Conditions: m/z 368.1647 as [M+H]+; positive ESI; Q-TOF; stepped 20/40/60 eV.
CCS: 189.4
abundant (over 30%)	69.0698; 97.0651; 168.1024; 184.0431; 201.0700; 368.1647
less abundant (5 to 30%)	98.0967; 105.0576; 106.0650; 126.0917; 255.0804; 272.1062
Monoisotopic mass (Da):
367.1566
Chemical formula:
C17H25N3O4S
Write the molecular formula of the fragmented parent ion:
C17H26N3O4S+
Candidate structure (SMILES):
CS(=O)(=O)Nc1ccccc1CNC(=O)CCNC(=O)C1CCCC1
Which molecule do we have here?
3-(cyclopentylformamido)-N-[(2-methanesulfonamidophenyl)methyl]propanamide
